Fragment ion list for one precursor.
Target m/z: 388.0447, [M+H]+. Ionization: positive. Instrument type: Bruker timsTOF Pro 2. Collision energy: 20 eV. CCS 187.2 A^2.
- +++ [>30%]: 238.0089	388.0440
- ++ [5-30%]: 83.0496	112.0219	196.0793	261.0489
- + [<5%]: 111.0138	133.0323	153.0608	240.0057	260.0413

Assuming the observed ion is [M+H]+, M is 388.0447 - 1.0073 = 387.0374 Da.
185 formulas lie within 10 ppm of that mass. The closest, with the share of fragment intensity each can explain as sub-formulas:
C9H9F4N7O4S +0.4 ppm, 100%
C13H13N3O9S +0.4 ppm, 100%
C15H10FN7OS2 +0.5 ppm, 100%
C19H11F2NO4S -0.7 ppm, 100%
C16H18ClNO4S2 +2.2 ppm, 100%
Fragment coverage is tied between C16H18ClNO4S2 and C13H13N3O9S; the assignment is C16H18ClNO4S2 (+2.2 ppm, RDBE 8).
Fragment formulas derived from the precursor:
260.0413 C10H14NO3S2+, loss of C6H5ClO
238.0089 C11H9ClNOS+, loss of C5H10O3S
112.0219 C5H6NS+, loss of C11H13ClO4S
83.0496 C5H7O+, loss of C11H12ClNO3S2
Here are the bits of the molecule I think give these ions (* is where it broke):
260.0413 *Cc1nc(CS(=O)(=O)CC2CCOC2)cs1
238.0089 *Cc1csc(COc2ccc(Cl)cc2)n1
112.0219 *Cc1csc(C*)n1
83.0496 *CC1CCOC1
Identified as 2-[(4-chlorophenoxy)methyl]-4-{[(oxolan-3-yl)methanesulfonyl]methyl}-1,3-thiazole (C16H18ClNO4S2); SMILES: O=S(=O)(Cc1csc(COc2ccc(Cl)cc2)n1)CC1CCOC1
